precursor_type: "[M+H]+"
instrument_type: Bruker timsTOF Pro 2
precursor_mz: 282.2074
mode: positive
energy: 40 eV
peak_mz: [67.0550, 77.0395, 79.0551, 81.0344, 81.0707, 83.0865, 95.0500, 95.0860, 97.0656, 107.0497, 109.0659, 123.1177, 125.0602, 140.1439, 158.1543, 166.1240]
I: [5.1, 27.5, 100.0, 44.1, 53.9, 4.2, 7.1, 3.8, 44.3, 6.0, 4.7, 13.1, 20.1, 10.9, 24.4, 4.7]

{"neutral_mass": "281.1991", "formula": "C16H27NO3", "fragments": "97.0656 C6H9O+; 81.0707 C6H9+; 79.0551 C6H7+", "smiles": "O=C(NCC(CO)C1CCCCC1)C1CC2CCC1O2"}
